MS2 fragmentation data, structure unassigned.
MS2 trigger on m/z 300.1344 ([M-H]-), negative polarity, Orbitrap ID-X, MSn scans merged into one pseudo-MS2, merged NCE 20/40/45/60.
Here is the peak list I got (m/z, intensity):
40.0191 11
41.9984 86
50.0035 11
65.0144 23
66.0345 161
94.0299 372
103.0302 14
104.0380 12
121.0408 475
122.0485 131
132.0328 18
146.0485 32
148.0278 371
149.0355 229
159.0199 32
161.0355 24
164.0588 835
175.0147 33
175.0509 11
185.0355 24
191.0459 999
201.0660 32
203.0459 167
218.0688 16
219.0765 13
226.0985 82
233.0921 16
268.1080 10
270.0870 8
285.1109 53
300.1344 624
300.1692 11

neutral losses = CH3 (a methyl radical) to 285.1109
formula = C16H19N3O3
smiles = c1ccn(CCC(=O)Nc2cc(NC(C)=O)ccc2OC)c1
name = N-[5-(acetylamino)-2-methoxyphenyl]-3-(1H-pyrrol-1-yl)propanamide
